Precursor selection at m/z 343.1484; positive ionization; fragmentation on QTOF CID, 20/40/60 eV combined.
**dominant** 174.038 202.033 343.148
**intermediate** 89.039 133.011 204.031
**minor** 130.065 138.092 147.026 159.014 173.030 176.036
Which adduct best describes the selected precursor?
[M+H]+
Assign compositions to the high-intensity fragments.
202.033 C11H8NOS+; 174.038 C10H8NS+; 89.039 C7H5+
Composition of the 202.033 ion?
C11H8NOS+
Based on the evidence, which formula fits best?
C19H22N2O2S
Count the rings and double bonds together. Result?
10
Structure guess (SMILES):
Cc1nc(-c2cccc(C(=O)N3CCC4(CCCOC4)C3)c2)cs1
Identity:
2-[3-(2-methyl-1,3-thiazol-4-yl)benzoyl]-7-oxa-2-azaspiro[4.5]decane
